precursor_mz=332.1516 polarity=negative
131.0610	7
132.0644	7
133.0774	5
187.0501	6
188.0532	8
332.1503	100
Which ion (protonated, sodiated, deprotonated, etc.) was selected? [M-H]-
exact_mass_neutral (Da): 333.1590
Formulas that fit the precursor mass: C11H20F5N5O (+0.2 ppm), C19H19N5O (-0.3 ppm), C19H27NS2 (+1.2 ppm), C9H25F2N7S2 (+2.4 ppm); 18 CHNOPSFCl formulas within 5 ppm
Formula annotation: C19H19N5O
Can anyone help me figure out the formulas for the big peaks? 133.0774 C8H9N2-, 131.0610 C8H7N2-
Structure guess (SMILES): Cc1cc(NC(=O)c2ncnc3c2CCCC3)n(-c2ccccc2)n1
Instrument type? Orbitrap ID-X
Energy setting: merged NCE 20/60
